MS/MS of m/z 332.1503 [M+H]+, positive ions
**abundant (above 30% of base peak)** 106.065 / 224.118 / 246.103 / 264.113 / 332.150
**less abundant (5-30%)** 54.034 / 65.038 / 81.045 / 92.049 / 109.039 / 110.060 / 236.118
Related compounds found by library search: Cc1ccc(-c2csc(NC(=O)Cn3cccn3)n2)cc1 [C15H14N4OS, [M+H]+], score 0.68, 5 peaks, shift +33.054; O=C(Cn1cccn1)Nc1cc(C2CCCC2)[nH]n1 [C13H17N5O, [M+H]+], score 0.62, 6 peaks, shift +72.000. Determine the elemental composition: C19H17N5O. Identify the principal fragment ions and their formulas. 264.113 C16H14N3O+; 246.103 C16H12N3+; 224.118 C14H14N3+; 106.065 C7H8N+; 81.045 C4H5N2+. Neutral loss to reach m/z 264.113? C3H4N2. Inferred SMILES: Cc1cccn2cc(-c3ccccc3NC(=O)Cn3cccn3)nc12. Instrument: Orbitrap ID-X, MSn scans merged into one pseudo-MS2. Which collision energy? NCE 20/40/45/60 merged.
